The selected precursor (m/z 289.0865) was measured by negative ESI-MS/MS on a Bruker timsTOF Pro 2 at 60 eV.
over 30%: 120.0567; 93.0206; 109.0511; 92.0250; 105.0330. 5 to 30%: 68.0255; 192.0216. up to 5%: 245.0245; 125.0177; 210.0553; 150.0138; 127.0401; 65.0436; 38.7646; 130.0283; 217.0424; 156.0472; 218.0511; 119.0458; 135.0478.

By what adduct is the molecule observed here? [M-H]-. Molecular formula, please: C14H15ClN4O. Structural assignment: c1c(Cl)ccc(C(=O)NC2(c3nnc[nH]3)CCC2)c1C. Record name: 4-chloro-2-methyl-N-[1-(4H-1,2,4-triazol-3-yl)cyclobutyl]benzamide.
